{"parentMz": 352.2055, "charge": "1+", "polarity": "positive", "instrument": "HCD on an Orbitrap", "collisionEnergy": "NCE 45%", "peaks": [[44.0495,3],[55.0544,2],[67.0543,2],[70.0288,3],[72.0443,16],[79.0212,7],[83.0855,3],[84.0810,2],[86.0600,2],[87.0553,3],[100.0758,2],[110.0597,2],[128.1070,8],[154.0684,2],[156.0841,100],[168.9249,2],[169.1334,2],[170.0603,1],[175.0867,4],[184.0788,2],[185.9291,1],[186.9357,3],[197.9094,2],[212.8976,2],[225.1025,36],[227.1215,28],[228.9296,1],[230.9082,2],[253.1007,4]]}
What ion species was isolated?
[M+H]+
Exact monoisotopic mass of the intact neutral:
351.1980
Identify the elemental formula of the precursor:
C18H30N3O2S+
What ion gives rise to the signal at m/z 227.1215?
C11H19N2OS+
Single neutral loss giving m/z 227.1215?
C7H11NO
Formula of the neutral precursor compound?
C18H29N3O2S
What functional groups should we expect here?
urea, morpholine, thiazole
Enter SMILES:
CC(C)(C)c1csc(C2CN(C(=O)NC3CCCCC3)CCO2)n1
